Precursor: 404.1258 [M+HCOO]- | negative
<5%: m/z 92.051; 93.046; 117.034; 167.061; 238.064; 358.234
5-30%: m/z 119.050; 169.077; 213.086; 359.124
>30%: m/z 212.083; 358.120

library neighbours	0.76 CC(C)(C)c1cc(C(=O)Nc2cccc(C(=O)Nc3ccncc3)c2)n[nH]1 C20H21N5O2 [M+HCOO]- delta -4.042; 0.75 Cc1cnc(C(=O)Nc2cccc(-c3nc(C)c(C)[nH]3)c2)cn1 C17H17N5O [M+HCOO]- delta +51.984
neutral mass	359.1270
candidate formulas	C21H17N3O3 (+1.7 ppm), C20H22ClNO3 (-3.4 ppm), C17H21F3NO2P (+3.9 ppm); 85 CHNOPSFCl formulas within 10 ppm
formula	C21H17N3O3
fragments	358.120 C21H16N3O3-; 212.083 C12H10N3O-; 169.077 C11H9N2-
smiles	O=C(Nc1ccncc1)c1cccc(NC(=O)C2Cc3ccccc3O2)c1
instrument	Bruker timsTOF Pro 2
collision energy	stepped 20/40/60 eV
ccs	199.9
